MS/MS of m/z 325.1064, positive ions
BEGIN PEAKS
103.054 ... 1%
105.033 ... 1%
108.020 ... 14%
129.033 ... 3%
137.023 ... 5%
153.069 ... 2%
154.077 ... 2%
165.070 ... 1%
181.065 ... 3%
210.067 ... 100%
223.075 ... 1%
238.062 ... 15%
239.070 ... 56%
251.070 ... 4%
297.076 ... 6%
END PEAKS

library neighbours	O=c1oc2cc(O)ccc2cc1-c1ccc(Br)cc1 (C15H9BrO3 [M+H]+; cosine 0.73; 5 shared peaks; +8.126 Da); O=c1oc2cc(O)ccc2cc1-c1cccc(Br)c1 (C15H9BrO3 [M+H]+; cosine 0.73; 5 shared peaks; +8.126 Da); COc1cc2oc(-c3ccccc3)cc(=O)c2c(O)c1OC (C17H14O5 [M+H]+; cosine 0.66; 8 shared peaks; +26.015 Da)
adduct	[M+H]+
candidate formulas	C19H16O5 (-2.0 ppm), C12H21F5S2 (-4.2 ppm), C12H22ClN2O4P (-4.5 ppm), C9H17ClF4N4O2 (+4.7 ppm); 37 CHNOPSFCl formulas within 5 ppm
formula	C19H16O5
fragments	297.076 C17H13O5+, 251.070 C16H11O3+, 239.070 C15H11O3+, 238.062 C15H10O3+, 210.067 C14H10O2+
neutral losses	C2H4 (ethylene) to 297.076
rdbe	12
groups	ester; benzene ring
smiles	CCOC(=O)COc1ccc2c(=O)cc(-c3ccccc3)oc2c1
name	Efloxate
instrument	Orbitrap ID-X
collision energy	60% (normalized)
